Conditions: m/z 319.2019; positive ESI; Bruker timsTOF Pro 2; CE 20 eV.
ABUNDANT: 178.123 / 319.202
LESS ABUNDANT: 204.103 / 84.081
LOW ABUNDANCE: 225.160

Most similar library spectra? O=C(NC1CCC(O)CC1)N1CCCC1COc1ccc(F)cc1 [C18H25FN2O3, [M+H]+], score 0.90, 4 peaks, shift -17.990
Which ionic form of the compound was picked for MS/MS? [M+H]+
Which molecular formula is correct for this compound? C18H26N2O3
Major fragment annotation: 204.103 C12H14NO2+, 178.123 C11H16NO+, 84.081 C5H10N+
Annotated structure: O=C(NC1CCC(O)CC1)N1CCC(Oc2ccccc2)CC1
